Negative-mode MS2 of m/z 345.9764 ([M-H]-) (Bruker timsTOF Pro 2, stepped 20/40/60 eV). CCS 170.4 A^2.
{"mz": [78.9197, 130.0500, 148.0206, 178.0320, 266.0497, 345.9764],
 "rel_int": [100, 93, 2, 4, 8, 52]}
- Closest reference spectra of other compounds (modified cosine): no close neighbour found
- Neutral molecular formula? C12H14BrNO4S
- Is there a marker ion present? 78.9197 = bromide
- Predicted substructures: carboxylic acid, amide, morpholine, thiophene, aryl bromide
- Elucidated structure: CC(C(=O)N1CCOC(C(=O)O)C1)c1ccc(Br)s1
- Record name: 4-[2-(5-bromothiophen-2-yl)propanoyl]morpholine-2-carboxylic acid
